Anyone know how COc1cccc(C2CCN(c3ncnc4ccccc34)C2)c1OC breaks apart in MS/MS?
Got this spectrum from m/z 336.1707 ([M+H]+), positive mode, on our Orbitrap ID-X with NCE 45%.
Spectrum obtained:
strong (>30%): 158.0711 [C9H8N3+] 148.0517 [C9H8O2+]
medium (5-30%): 171.0790 [C10H9N3+] 146.0711 [C8H8N3+] 172.0868 [C10H10N3+] 170.0712 [C10H8N3+] 159.0790 [C9H9N3+] 145.0633 [C8H7N3+] 336.1707 [C20H22N3O2+] 160.0880
weak (<5%): 191.1065 [C12H15O2+] 320.1398 [C19H18N3O2+] 144.0680 130.0524 [C8H6N2+] 278.1286 [C17H16N3O+] 293.1165 [C17H15N3O2+] 275.1059 184.0866 [C11H10N3+]
